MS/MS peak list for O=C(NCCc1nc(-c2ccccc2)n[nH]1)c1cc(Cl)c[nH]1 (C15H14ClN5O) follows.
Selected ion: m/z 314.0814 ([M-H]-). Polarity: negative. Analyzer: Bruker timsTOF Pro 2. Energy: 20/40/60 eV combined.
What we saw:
S (> 30 %)	99.996 [C4H3ClN-], 143.002 [C5H4ClN2O-], 158.072 [C9H8N3-], 187.099 [C10H11N4-], 213.078 [C11H9N4O-], 314.083 [C15H13ClN5O-]
M (5–30 %)	115.043, 157.064, 170.072 [C10H8N3-]
W (≤ 5 %)	124.991 [C5H2ClN2-]
